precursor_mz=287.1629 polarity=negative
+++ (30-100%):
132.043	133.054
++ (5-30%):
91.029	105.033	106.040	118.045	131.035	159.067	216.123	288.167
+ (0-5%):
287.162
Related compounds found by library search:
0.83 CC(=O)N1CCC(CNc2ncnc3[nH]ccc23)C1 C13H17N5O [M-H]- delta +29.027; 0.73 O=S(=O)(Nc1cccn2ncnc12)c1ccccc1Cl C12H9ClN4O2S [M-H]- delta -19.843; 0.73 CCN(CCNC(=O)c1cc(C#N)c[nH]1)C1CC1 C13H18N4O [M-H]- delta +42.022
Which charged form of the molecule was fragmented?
[M-H]-
Empirical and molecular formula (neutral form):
C14H20N6O
Predicted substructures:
amide, tertiary amine, piperidine, pyrimidine
Connectivity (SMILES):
CNC(=O)CN1CCC(Nc2ncnc3[nH]ccc23)CC1
Instrument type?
Bruker timsTOF Pro 2
Which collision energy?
40 eV
CCS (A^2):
180.8
